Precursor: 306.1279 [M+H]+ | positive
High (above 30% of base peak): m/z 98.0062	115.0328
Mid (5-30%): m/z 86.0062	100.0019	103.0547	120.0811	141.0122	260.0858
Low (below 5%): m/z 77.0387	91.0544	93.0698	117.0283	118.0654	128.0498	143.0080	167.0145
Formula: C15H19N3O2S
Diagnostic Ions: 77.0387 = phenyl
Rdbe: 8
Smiles: CCOC(CNC(=O)NCc1nccs1)c1ccccc1
Instrument: Bruker timsTOF Pro 2
Collision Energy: stepped 20/40/60 eV
Ccs: 170.0
